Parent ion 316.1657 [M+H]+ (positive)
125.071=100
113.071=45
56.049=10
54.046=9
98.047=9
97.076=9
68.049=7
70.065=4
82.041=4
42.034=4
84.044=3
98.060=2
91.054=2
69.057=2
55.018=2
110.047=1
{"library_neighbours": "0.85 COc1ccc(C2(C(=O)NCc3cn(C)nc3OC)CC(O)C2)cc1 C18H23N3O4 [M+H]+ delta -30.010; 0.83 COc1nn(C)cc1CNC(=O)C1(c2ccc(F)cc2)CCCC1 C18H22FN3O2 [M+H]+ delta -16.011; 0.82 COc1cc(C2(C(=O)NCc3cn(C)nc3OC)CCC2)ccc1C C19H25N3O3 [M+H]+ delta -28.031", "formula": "C17H21N3O3", "precursor_ion": "C17H22N3O3+", "groups": "amide; alcohol; methoxy; benzene ring; pyrazole", "smiles": "COc1nn(C)cc1CNC(=O)C1(c2ccccc2)CC(O)C1", "instrument": "Orbitrap ID-X", "collision_energy": "NCE 60"}
